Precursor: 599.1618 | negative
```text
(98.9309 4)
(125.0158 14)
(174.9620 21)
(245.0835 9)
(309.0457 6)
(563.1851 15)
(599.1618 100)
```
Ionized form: [M-H]-. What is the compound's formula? C31H29ClN6O3S. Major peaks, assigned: 563.1851 C31H27N6O3S-, 174.9620 C6H4ClO2S-. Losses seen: ClH (hydrogen chloride) to 563.1851. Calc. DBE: 20. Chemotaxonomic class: Pyrimidines and pyrimidine derivatives. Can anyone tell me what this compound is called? Kira8. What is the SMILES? Cc1ccc2c(NS(=O)(=O)c3ccccc3Cl)cccc2c1Oc1ncccc1-c1ccnc(NC2CCCNC2)n1. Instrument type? Orbitrap ID-X. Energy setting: NCE 20/45/60 merged.
